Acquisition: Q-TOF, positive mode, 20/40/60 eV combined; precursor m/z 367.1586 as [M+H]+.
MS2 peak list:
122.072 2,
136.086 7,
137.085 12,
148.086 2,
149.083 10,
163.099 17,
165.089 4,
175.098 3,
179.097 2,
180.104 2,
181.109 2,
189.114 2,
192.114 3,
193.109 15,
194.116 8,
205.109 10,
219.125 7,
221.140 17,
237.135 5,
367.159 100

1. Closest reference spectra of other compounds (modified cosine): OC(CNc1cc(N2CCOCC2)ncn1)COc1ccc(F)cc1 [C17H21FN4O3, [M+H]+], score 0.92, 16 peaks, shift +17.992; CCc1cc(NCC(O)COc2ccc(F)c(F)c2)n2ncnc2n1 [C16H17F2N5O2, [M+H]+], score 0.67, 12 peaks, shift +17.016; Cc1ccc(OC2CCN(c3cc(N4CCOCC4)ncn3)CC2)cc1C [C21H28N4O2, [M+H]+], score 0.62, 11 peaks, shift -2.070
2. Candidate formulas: C17H20F2N4O3 (+2.7 ppm), C13H19FN10S (+3.9 ppm), C14H24ClF5N2O (+4.3 ppm), C17H32ClO2PS (-9.8 ppm); 81 CHNOPSFCl formulas within 10 ppm
3. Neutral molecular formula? C17H20F2N4O3
4. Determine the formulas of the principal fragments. 136.086 C7H10N3+
5. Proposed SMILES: OC(CNc1cc(N2CCOCC2)ncn1)COc1ccc(F)c(F)c1
